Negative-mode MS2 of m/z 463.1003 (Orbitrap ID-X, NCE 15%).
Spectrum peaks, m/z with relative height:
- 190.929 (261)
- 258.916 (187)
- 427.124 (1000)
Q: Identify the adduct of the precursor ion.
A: [M+Cl]-
Q: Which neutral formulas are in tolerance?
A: C24H20N4O2S (+0.5 ppm), C11H27F2N4O7PS (+0.7 ppm), C18H26Cl2N6S (-1.8 ppm); 119 CHNOPSFCl formulas within 5 ppm
Q: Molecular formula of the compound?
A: C24H20N4O2S
Q: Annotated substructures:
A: amide; ketone; thioether; benzene ring
Q: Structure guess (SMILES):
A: CC(=O)Nc1ccc(C(=O)CSc2nnc(-c3ccccc3)n2-c2ccccc2)cc1
